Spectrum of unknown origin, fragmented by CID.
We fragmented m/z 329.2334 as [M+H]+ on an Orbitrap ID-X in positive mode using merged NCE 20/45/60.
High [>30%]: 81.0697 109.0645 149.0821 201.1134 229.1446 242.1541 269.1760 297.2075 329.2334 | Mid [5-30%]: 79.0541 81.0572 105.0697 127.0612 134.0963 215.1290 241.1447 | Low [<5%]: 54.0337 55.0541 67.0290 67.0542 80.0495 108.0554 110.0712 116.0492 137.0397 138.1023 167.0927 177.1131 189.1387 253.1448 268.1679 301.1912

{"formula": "C19H28N4O", "groups": "methoxy; benzene ring; piperidine", "smiles": "N1(c2nnc(Cc3ccccc3C)n2CC)CCCC(C)(OC)C1"}
